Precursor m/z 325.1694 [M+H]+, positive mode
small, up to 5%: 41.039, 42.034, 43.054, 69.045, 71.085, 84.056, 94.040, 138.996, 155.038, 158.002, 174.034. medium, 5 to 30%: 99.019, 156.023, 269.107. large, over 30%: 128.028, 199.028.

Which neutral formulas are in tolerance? C15H24N4O2S (+0.4 ppm), C23H20N2 (-1.6 ppm), C13H26FN2O4P (+2.2 ppm); 15 CHNOPSFCl formulas within 5 ppm
Molecular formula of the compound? C15H24N4O2S
SMILES: CCCCCn1c(SC(C)CC)nc2c1c(=O)[nH]c(=O)n2C
Instrument: Orbitrap ID-X
Energy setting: NCE 60%
